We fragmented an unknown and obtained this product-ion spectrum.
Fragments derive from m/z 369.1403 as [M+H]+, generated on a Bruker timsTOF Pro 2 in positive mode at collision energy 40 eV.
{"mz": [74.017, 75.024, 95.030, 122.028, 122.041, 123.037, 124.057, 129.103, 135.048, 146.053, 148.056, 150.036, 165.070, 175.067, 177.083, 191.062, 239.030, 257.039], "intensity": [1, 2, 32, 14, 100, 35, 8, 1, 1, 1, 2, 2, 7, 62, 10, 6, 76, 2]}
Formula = C16H21FN4O3S
Smiles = Cc1c(S(=O)(=O)N(CC)CC(=O)NCC)cnn1-c1ccc(F)cc1
